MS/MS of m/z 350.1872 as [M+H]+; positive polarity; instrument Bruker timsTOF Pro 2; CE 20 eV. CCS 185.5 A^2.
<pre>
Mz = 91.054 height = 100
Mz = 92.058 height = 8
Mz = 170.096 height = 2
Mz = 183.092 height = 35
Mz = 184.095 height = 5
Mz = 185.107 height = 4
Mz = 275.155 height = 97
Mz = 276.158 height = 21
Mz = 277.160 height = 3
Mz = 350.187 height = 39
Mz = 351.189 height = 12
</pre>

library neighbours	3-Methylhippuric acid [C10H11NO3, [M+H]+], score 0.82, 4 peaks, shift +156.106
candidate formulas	C10H26ClF2N7O2 (-1.5 ppm), C12H25FN7O2P (+2.2 ppm), C21H23N3O2 (+2.6 ppm); 38 CHNOPSFCl formulas within 10 ppm
formula	C21H23N3O2
rdbe	12
smiles	N1(c2ccccc2C#N)CCC(NC(=O)COCc2ccccc2)CC1
